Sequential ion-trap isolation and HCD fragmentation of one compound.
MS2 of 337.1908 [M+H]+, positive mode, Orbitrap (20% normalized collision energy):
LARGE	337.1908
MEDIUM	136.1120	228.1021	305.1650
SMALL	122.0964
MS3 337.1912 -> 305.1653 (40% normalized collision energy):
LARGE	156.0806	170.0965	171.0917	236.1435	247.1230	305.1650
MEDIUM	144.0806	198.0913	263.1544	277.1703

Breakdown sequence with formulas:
C21H25N2O2+ -(CH4O)-> C20H21N2O+
Top-ranked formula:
C21H24N2O2
Compound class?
Alkaloids and derivatives / Plumeran-type alkaloids
Metabolite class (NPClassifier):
Alkaloids > Tryptophan alkaloids > Aspidosperma type
Enter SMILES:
CCC12C=CCN3CCC4(C(=C(C(=O)OC)C1)Nc1ccccc14)C32
Compound:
Tabersonine
Organisms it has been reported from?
Catharanthus roseus, Voacanga africana, Tabernaemontana divaricata, Tabernaemontana dichotoma, among others
